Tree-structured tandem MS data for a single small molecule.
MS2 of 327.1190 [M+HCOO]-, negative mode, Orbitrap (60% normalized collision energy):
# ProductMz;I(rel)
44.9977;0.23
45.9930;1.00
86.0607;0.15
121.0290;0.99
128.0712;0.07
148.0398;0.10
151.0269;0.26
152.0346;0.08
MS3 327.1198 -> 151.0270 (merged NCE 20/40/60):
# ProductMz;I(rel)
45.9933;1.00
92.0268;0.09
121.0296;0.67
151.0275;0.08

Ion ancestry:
C14H19N2O7- -(C7H14NO4)-> C7H5NO3-
FORMULA	C13H18N2O5
CLASS	Benzene and substituted derivatives
NAME	Corynecin III
SMILES	CC(C)C(=O)NC(CO)C(O)c1ccc([N+](=O)[O-])cc1
